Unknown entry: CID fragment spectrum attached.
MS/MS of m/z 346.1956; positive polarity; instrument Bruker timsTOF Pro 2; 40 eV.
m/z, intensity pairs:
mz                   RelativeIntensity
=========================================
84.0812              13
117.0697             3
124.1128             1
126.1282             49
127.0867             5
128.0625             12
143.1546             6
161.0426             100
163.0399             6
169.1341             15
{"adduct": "[M+H]+", "formula": "C19H27N3OS", "groups": "tertiary amine; urea; benzene ring; piperidine; thiophene", "smiles": "C(C)(NC(=O)NC1CCN(C(C)C)CC1)c1cc2ccccc2s1"}
